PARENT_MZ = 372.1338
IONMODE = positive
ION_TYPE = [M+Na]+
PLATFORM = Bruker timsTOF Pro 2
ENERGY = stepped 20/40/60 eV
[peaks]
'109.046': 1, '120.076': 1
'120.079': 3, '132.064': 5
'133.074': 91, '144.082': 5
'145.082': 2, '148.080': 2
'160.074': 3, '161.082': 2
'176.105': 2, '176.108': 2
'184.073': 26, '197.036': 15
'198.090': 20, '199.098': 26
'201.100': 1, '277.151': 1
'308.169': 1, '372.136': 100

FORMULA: C17H23N3O3S
FRAGMENTS: 197.036 C6H10N2NaO2S+, 184.073 C10H11NNaO+, 133.074 C6H10N2Na+
GROUPS: methoxy; aniline nitrogen; sulfonamide; benzene ring; imidazole
SMILES: COc1ccc(C)c2c1N(S(=O)(=O)c1cn(C(C)C)cn1)CCC2
